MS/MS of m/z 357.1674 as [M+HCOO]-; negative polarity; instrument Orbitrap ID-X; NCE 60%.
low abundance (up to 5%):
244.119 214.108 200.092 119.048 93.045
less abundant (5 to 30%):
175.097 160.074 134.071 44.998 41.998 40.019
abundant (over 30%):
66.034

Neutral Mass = 312.1699
Precursor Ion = C17H21N6O3-
Fragments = 175.097 C9H11N4-; 119.048 C6H5N3-; 66.034 C4H4N-; 41.998 CNO-; 40.019 C2H2N-
Diagnostic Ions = 41.998 = cyanate
Formula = C16H20N6O
Rdbe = 10
Groups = amide, pyrazole
Smiles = Cc1nn(C)c(C)c1-c1cc(C(=O)NCCn2cccc2)[nH]n1
